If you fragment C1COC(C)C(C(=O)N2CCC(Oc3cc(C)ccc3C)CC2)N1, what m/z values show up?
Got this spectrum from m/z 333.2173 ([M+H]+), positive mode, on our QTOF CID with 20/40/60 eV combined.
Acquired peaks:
72.082 = 3 <C4H10N+>; 80.050 = 2 <C5H6N+>; 82.066 = 9 <C5H8N+>; 84.082 = 14 <C5H10N+>; 100.076 = 100 <C5H10NO+>; 206.155 = 54 <C13H20NO+>; 333.218 = 46 <C19H29N2O3+>
Collision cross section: 177.1
